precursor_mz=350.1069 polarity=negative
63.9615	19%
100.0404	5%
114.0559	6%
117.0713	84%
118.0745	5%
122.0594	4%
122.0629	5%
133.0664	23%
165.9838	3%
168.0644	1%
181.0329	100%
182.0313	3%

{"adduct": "[M-H]-", "formula": "C17H21NO5S", "fragments": "181.0329 C9H9O2S-; 117.0713 C9H9-; 114.0559 C5H8NO2-; 100.0404 C4H6NO2-; 63.9615 O2S-", "smiles": "O=C(O)C1CCCN1C(=O)CCS(=O)(=O)c1ccc2c(c1)CCC2", "instrument": "Bruker timsTOF Pro 2", "collision_energy": "60 eV", "ccs": "176.2"}
